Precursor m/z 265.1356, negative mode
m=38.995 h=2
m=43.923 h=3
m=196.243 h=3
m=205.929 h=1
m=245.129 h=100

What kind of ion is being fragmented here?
[M-H]-
What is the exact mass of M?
266.1431
Formula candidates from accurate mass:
C14H19FN2O2 (-0.7 ppm), C9H20ClFN6 (+2.5 ppm), C7H19FN8S (-3.3 ppm), C11H20F2N2O3 (-5.0 ppm); 14 CHNOPSFCl formulas within 10 ppm
Deduce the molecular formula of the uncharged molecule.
C14H19FN2O2
From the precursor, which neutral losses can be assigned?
FH (hydrogen fluoride) to 245.129
Top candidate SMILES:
Cc1cccc(C(=O)NC(C)C(=O)NCCF)c1C
MS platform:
Bruker timsTOF Pro 2
Energy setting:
stepped 20/40/60 eV
Collision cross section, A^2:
182.8
